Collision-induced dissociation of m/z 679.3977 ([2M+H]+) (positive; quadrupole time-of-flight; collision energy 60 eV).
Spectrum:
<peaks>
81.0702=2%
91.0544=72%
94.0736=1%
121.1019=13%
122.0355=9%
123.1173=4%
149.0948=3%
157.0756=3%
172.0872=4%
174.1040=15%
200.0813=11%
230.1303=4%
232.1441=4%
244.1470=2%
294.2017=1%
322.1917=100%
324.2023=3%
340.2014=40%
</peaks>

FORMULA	C20H25N3O2
SMILES	C1C2CC(O)CC1CC(C(=O)Nc1cnn(Cc3ccccc3)c1)C2
